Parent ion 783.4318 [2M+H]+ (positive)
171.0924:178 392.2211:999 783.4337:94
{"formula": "C21H25N7O", "precursor_ion": "C42H51N14O2+", "rdbe": "13", "smiles": "CC1(C)Cc2c(cnn2-c2ccccc2)CN(C(=O)c2nc3n(n2)CCCN3)C1", "instrument": "Bruker timsTOF Pro 2", "collision_energy": "stepped 20/40/60 eV", "ccs": "267.9"}
